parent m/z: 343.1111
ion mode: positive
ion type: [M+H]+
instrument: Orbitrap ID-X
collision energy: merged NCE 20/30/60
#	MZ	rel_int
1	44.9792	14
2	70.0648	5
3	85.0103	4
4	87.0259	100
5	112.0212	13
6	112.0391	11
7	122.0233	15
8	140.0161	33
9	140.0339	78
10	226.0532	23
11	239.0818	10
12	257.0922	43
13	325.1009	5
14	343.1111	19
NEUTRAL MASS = 342.1038
FORMULA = C18H18N2O3S
RDBE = 11
SMILES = CC(=O)c1cccc(NC(=O)c2cccnc2OC2CCSC2)c1
